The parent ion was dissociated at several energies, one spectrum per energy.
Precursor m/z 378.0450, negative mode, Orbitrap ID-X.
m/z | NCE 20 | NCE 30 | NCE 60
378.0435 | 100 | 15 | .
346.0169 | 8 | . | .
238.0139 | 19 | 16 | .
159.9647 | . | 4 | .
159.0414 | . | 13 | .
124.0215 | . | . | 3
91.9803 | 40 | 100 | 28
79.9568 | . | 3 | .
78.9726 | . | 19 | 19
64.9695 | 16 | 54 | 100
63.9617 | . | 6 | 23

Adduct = [M-H]-
Formula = C15H16F3NO3S2
Smiles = c1cc(C(F)(F)F)ccc1CS(=O)(=O)NCC(OC)c1ccsc1
